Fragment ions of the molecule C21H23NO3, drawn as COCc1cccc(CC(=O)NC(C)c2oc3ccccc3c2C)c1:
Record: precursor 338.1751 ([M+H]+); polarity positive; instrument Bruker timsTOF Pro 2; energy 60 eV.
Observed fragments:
Masse 77.038 Int. 3 = C6H5+ / Masse 91.054 Int. 100 = C7H7+ / Masse 102.049 Int. 2 / Masse 105.069 Int. 3 = C8H9+ / Masse 115.054 Int. 25 = C9H7+ / Masse 116.064 Int. 26 = C9H8+ / Masse 119.075 Int. 3 = C8H9N+ / Masse 128.051 Int. 2 = C9H6N+
Masse 128.064 Int. 5 = C10H8+ / Masse 129.072 Int. 9 / Masse 131.049 Int. 49 = C9H7O+ / Masse 131.086 Int. 39 = C10H11+ / Masse 141.069 Int. 7 = C11H9+ / Masse 144.057 Int. 31 = C10H8O+ / Masse 156.058 Int. 3 = C11H8O+ / Masse 158.075 Int. 2 = C11H10O+
Masse 159.081 Int. 50 = C11H11O+ / Masse 171.079 Int. 4
